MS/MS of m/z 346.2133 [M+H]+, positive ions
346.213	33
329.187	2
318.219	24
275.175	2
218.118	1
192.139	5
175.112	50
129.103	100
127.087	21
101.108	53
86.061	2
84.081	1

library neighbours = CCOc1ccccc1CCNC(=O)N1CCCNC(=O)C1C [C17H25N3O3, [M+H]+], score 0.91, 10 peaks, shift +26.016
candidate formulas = C19H27N3O3 (+2.3 ppm), C16H31ClF3NO (+4.0 ppm), C15H31F3NO2P (+4.6 ppm); 26 CHNOPSFCl formulas within 10 ppm
formula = C19H27N3O3
fragments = 175.112 C12H15O+; 129.103 C6H13N2O+; 101.108 C5H13N2+
smiles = O(C)c1ccc2c(c1)CCCC2CNC(=O)N1CCCNC(=O)C1C
instrument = Bruker timsTOF Pro 2
collision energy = 20 eV
ccs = 176.9
